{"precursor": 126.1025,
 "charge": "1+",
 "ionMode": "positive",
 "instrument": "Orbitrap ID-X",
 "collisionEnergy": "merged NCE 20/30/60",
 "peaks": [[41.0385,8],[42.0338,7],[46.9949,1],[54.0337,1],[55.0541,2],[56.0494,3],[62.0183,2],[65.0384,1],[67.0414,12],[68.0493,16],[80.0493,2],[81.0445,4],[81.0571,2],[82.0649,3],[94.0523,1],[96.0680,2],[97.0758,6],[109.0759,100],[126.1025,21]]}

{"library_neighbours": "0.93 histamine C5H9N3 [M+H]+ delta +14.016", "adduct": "[M+H]+", "neutral_mass": "125.0953", "candidate_formulas": "C6H11N3 (-0.6 ppm)", "formula": "C6H11N3", "name": "1-Methylhistamine", "smiles": "NCCc1cn(C)cn1", "main_family": "Hominidae"}
